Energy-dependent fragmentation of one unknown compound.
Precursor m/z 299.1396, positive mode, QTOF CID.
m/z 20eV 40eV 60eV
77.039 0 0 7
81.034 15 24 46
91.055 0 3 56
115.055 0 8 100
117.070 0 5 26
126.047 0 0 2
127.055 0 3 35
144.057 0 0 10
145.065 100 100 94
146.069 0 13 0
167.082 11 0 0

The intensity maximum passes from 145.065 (C10H9O+) at low energy to 115.055 (C9H7+) at high energy.
adduct	[M+H]+
fragments	167.082 C8H11N2O2+, 145.065 C10H9O+, 127.055 C10H7+, 117.070 C9H9+, 115.055 C9H7+, 91.055 C7H7+, 81.034 C5H5O+
formula	C17H18N2O3
smiles	Cc1c(CNC(=O)N(C)Cc2ccco2)oc2ccccc12
